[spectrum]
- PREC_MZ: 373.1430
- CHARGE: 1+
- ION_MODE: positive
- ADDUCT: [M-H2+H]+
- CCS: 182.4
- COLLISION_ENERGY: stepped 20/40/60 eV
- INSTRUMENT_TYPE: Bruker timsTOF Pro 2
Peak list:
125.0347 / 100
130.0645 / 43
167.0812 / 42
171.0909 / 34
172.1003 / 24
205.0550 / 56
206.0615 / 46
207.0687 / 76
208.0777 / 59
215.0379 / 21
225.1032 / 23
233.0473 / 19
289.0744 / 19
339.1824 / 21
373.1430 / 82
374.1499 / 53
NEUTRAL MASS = 374.1510
FORMULA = C19H23ClN4O2
FRAGMENTS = 208.0777 C14H10NO+; 207.0687 C11H12ClN2+; 167.0812 C8H11N2O2+; 130.0645 C9H8N+; 125.0347 C5H5N2O2+
GROUPS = amide, aniline nitrogen, benzene ring, aryl chloride
SMILES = C1CC1N1CCN(C(=O)CCc2nc(C(C)C)no2)c2cc(Cl)ccc21
